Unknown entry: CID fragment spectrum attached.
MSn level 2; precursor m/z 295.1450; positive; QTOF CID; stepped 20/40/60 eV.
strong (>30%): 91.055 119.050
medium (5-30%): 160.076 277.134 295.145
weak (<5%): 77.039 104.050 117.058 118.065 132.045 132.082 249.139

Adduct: [M+H]+. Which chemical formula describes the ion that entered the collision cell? C18H19N2O2+. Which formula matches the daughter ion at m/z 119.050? C8H7O+. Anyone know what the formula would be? C18H18N2O2. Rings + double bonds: 11. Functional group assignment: amide; lactam; benzene ring. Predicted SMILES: C(=O)(NC1CCN(c2ccccc2)C1=O)c1cccc(C)c1.
